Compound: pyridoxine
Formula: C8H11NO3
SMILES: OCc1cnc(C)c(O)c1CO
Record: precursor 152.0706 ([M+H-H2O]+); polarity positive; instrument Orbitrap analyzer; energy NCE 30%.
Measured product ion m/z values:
mz=79.054, abundance=0.06; mz=81.057, abundance=0.04; mz=95.049, abundance=0.03; mz=96.080, abundance=0.04; mz=106.065, abundance=0.07; mz=124.075, abundance=0.09
mz=134.060, abundance=1.00; mz=152.070, abundance=0.05
